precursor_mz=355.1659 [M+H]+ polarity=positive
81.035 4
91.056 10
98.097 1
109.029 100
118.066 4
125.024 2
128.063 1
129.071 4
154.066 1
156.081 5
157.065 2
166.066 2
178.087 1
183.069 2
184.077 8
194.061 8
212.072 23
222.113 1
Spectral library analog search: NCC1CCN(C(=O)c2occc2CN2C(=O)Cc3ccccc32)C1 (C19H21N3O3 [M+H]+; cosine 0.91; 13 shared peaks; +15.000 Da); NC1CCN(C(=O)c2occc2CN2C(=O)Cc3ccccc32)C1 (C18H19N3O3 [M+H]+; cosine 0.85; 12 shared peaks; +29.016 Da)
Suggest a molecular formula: C20H22N2O4
Equivalents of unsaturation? 11
Functional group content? amide, lactam, alcohol, benzene ring, pyrrolidine, furan
Structure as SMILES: CC(O)C1CCN(C(=O)c2occc2CN2C(=O)Cc3ccccc32)C1
MS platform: Bruker timsTOF Pro 2
CE: 60 eV
Collision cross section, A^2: 184.7
